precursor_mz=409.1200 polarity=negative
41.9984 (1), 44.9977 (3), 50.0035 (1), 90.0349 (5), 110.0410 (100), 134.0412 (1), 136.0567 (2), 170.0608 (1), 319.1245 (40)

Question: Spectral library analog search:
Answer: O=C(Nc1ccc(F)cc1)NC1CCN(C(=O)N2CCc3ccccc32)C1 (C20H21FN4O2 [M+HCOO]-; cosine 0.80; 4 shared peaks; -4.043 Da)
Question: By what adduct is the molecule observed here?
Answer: [M+HCOO]-
Question: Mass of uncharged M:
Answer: 364.1223
Question: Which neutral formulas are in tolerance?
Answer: C18H21ClF4O (+0.3 ppm), C21H17FN2O3 (-1.4 ppm), C12H25FO9S (+4.0 ppm), C15H22ClFN2O5 (+4.6 ppm); 57 CHNOPSFCl formulas within 5 ppm
Question: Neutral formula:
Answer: C21H17FN2O3
Question: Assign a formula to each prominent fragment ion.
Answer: 319.1245 C20H16FN2O-; 110.0410 C6H5FN-; 90.0349 C6H4N-
Question: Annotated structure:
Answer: c1cc(C(=O)NCC2CN(c3ccc(F)cc3)C(=O)O2)c2ccccc2c1
Question: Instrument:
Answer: Orbitrap ID-X, MSn scans merged into one pseudo-MS2
Question: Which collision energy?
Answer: merged NCE 15/20/40/60
